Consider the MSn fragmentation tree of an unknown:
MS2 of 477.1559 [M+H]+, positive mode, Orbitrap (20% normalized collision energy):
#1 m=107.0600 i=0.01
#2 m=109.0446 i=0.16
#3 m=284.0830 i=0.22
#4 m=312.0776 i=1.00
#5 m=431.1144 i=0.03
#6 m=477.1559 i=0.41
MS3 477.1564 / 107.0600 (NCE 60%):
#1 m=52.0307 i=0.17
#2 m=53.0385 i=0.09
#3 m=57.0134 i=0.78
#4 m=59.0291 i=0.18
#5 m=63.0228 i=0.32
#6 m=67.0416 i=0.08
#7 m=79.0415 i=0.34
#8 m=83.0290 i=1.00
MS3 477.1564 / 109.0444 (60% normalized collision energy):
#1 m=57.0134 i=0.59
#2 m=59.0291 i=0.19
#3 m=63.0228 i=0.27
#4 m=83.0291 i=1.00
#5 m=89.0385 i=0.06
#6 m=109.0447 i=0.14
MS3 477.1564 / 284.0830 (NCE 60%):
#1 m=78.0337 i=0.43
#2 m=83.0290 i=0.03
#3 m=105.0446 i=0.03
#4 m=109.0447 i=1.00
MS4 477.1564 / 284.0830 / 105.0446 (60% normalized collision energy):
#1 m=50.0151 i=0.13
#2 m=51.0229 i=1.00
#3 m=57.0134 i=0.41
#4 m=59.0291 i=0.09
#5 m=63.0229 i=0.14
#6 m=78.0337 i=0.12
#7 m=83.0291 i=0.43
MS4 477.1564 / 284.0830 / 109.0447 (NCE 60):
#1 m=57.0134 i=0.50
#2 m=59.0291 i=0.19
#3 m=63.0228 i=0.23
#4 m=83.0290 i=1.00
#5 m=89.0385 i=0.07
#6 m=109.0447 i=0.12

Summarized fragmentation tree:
C25H22FN4O5+, minus C18H16N4O5 gives C7H6F+
C25H22FN4O5+, minus C10H11NO3 gives C15H11FN3O2+, minus C8H5N3O2 gives C7H6F+
1. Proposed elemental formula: C25H21FN4O5
2. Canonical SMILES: c1cccc(NC(=O)Cn2c(=O)n(Cc3ccc(F)cc3)c(=O)c3ncccc32)c1C(=O)OCC
